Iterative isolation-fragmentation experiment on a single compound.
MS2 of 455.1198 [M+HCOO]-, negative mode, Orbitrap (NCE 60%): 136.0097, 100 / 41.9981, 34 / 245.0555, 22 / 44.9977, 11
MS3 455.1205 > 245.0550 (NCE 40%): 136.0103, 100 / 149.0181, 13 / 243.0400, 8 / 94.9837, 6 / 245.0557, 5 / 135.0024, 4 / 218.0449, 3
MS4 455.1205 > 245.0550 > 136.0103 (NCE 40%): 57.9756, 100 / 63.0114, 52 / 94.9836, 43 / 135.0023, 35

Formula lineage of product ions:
C22H20FN4O4S- -(C9H10N2O4)-> C13H10FN2S- -(C7H6F)-> C6H4N2S-
formula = C21H19FN4O2S
smiles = Cc1nn(Cc2ccc(F)cc2)c2sc(C(=O)NCCc3ccc(=O)[nH]c3)cc12
